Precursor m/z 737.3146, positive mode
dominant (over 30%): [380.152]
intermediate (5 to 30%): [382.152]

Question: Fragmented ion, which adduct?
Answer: [2M+Na]+
Question: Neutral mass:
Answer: 357.1623
Question: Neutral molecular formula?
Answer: C18H23N5OS
Question: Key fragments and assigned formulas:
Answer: 380.152 C18H23N5NaOS+
Question: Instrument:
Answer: Bruker timsTOF Pro 2
Question: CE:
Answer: 20/40/60 eV combined
Question: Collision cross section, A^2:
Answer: 282.2
